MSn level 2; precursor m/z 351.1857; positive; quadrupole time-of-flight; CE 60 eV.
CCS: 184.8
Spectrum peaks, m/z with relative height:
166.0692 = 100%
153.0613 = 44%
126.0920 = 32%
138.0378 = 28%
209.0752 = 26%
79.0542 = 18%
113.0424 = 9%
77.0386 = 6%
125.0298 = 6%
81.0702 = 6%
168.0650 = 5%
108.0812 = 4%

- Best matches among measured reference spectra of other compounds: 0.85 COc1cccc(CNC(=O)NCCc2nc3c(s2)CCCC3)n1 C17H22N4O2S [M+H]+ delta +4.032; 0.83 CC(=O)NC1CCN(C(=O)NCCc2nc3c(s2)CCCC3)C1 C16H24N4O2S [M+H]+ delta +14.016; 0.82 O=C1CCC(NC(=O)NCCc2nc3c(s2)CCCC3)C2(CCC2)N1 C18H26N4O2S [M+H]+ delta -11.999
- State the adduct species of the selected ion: [M+H]+
- Theoretical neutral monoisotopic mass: 350.1776
- Formula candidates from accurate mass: C10H26N10S2 (+0.3 ppm), C17H26N4O2S (+2.2 ppm), C16H31ClN2O2S (-3.0 ppm), C12H27ClN8S (+4.7 ppm), C15H25F3N4S (+9.2 ppm); 45 CHNOPSFCl formulas within 10 ppm
- Give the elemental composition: C17H26N4O2S
- Proposed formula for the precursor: C17H27N4O2S+
- Assign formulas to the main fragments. 209.0752 C10H13N2OS+; 166.0692 C9H12NS+; 153.0613 C8H11NS+; 138.0378 C7H8NS+; 126.0920 C7H12NO+; 125.0298 C6H7NS+; 79.0542 C6H7+; 77.0386 C6H5+
- Which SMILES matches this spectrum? NC(=O)CC1CCCN(C(=O)NCCc2nc3c(s2)CCCC3)C1
